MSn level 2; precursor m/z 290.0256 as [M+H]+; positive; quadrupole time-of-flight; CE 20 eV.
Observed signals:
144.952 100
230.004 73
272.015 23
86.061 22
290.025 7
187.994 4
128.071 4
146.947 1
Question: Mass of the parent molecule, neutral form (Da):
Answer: 289.0176
Question: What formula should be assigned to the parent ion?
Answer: C11H13ClNO4S+
Question: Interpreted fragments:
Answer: 272.015 C11H11ClNO3S+, 230.004 C9H9ClNO2S+, 187.994 C7H7ClNOS+, 144.952 C5H2ClOS+, 86.061 C4H8NO+
Question: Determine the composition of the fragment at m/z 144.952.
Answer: C5H2ClOS+
Question: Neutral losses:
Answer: H2O (water) to 272.015, C2H4O2 (acetic acid) to 230.004
Question: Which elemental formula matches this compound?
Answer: C11H12ClNO4S
Question: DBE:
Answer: 6
Question: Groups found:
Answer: carboxylic acid, amide, morpholine, thiophene, aryl chloride
Question: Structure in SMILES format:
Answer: C1OCCN(C(=O)c2ccc(Cl)s2)C1CC(=O)O
